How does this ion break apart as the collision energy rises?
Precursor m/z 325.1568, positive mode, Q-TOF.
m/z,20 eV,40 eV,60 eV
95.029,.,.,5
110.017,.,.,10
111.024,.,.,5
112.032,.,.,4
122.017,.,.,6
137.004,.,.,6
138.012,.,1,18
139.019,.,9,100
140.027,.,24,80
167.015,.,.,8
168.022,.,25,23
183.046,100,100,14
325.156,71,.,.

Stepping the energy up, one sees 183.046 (C9H8FO3+) lose its lead to 139.019 (C7H4FO2+).
adduct: [M+H]+
formula: C16H21FN2O4
smiles: COc1ccc(F)c(C(=O)N2CC3OCCN(C)C3C2)c1OC
